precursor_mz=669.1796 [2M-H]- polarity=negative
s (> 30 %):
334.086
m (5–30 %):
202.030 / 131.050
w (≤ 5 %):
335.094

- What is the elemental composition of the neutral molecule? C15H17N3O4S
- Formula, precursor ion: C30H33N6O8S2-
- Annotated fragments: 334.086 C15H16N3O4S-, 131.050 C9H7O-
- Does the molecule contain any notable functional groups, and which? phenol, sulfonamide, benzene ring, pyrazole
- Annotated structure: O=S(=O)(NC1CCc2c(O)cccc21)c1cnn2c1OCCC2
- Which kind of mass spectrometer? Bruker timsTOF Pro 2
- Energy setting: 40 eV
- CCS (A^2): 238.8
